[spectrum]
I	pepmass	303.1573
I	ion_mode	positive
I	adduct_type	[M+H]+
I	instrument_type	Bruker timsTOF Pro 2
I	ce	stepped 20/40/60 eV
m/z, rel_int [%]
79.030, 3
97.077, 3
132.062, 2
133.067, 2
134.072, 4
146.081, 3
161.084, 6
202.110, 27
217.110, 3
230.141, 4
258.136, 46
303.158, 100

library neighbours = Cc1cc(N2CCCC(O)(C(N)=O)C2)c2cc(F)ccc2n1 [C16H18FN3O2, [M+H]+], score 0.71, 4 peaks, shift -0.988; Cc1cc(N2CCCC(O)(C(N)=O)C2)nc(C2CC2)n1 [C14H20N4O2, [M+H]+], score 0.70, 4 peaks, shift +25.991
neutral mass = 302.1491
candidate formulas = C14H18N6O2 (+3.0 ppm), C9H24FN4O4P (-6.3 ppm), C10H24ClFN4O3 (-6.9 ppm), C13H25F3O2S (-9.0 ppm); 30 CHNOPSFCl formulas within 10 ppm
formula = C14H18N6O2
precursor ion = C14H19N6O2+
fragments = 258.136 C13H16N5O+, 230.141 C12H16N5+, 202.110 C10H12N5+, 161.084 C8H9N4+, 134.072 C7H8N3+, 97.077 C5H9N2+
neutral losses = CH3NO (formamide (or NH3 + CO)) to 258.136
groups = amide; alcohol; pyrrolidine; pyrazole
smiles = Cc1cc(C)n(-c2ccc(N3CCC(O)(C(N)=O)C3)nn2)n1
name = 1-[6-(3,5-dimethyl-1H-pyrazol-1-yl)pyridazin-3-yl]-3-hydroxypyrrolidine-3-carboxamide
